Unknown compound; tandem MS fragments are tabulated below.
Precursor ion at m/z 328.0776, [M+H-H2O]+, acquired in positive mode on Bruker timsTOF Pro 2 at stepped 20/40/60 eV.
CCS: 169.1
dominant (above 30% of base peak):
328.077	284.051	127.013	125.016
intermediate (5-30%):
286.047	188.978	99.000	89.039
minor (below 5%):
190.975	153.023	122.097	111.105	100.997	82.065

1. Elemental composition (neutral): C15H20ClNO4S
2. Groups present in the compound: carboxylic acid; sulfonamide; benzene ring; piperidine; aryl chloride
3. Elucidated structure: Cc1ccc(Cl)cc1S(=O)(=O)N1CCCC(CCC(=O)O)C1
